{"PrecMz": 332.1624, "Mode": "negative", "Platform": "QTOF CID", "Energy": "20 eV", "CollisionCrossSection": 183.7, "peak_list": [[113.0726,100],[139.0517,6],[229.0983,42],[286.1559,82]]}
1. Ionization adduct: [M+HCOO]-
2. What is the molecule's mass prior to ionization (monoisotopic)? 287.1634
3. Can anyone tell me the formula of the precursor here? C17H22N3O4-
4. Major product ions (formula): 286.1559 C16H20N3O2-, 229.0983 C13H13N2O2-, 113.0726 C5H9N2O-
5. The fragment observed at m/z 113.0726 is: C5H9N2O-
6. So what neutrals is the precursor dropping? CH2O2 (formic acid from the adduct) to 286.1559
7. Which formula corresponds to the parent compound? C16H21N3O2
8. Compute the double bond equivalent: 8
9. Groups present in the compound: amide, urea, benzene ring
10. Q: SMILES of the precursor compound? C(=O)(NCC(=O)NCC=C)NCc1ccc2c(c1)CCC2
